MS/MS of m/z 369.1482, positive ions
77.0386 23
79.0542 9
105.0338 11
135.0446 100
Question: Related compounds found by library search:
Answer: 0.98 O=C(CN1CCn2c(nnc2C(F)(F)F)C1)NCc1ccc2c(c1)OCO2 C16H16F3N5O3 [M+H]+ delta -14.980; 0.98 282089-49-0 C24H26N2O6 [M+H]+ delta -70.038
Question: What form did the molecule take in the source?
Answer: [M+H]+
Question: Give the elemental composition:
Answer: C17H24N2O5S
Question: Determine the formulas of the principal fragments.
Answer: 135.0446 C8H7O2+; 105.0338 C7H5O+; 77.0386 C6H5+
Question: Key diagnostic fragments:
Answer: 135.0446 = methylenedioxybenzyl or methoxybenzoyl, 77.0386 = phenyl
Question: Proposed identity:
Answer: 2-{[(1,3-dioxaindan-5-yl)methyl](ethyl)amino}-N-(3-methyl-1,1-dioxo-1lambda6-thiolan-3-yl)acetamide
Question: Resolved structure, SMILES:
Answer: C1C(C)(NC(=O)CN(CC)Cc2ccc3c(c2)OCO3)CCS1(=O)=O
Question: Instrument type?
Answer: Bruker timsTOF Pro 2
Question: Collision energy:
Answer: 60 eV
Question: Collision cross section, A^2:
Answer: 183.8
